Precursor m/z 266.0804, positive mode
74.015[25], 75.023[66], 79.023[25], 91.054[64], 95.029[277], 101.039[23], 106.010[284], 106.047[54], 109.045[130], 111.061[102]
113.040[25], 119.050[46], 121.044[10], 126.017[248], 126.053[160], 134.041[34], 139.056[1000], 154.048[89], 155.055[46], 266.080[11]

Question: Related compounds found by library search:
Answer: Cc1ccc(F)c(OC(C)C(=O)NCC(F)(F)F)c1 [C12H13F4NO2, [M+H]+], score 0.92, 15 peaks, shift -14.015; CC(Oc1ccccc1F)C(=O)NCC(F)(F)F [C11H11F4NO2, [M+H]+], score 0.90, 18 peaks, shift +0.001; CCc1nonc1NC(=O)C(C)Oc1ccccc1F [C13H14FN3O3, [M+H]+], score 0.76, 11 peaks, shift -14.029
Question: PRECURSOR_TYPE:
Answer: [M+H]+
Question: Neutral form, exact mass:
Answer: 265.0726
Question: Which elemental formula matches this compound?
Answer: C11H11F4NO2
Question: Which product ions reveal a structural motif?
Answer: 109.045 = fluorobenzyl
Question: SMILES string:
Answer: CC(Oc1cccc(F)c1)C(=O)NCC(F)(F)F
Question: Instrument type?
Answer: Bruker timsTOF Pro 2
Question: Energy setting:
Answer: 20/40/60 eV combined
Question: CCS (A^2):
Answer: 153.7
